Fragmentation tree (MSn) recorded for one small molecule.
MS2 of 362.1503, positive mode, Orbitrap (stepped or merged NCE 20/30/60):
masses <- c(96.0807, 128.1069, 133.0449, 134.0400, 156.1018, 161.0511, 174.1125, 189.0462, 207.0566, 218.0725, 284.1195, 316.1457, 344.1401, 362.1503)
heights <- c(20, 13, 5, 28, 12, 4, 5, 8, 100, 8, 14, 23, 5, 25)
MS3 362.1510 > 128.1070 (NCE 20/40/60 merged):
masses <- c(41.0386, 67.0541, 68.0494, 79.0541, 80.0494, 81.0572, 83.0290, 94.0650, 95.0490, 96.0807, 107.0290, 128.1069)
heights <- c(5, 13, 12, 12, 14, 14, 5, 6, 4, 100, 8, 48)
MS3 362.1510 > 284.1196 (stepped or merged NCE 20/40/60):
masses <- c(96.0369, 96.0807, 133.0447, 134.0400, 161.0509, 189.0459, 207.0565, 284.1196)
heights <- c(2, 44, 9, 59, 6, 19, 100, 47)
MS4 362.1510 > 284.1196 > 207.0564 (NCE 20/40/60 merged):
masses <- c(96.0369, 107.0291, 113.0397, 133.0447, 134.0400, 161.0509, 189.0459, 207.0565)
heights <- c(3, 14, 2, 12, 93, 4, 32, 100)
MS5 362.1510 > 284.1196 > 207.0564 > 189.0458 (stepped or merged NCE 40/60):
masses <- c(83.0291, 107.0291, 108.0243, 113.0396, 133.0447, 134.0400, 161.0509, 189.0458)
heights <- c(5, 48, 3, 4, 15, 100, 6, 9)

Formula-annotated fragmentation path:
C18H21FN3O4+ -(C11H7FN2O3)-> C7H14NO+
C18H21FN3O4+ -(C2H6O3)-> C16H15FN3O+ -(C3H8FN)-> C13H7N2O+ -(H2O)-> C13H5N2+
Question: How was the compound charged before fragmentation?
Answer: [M+H]+
Question: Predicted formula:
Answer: C18H20FN3O4
Question: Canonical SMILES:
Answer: COCC1(C(=O)O)CCN(C(=O)c2cc(-c3ccc(F)cc3)n[nH]2)CC1
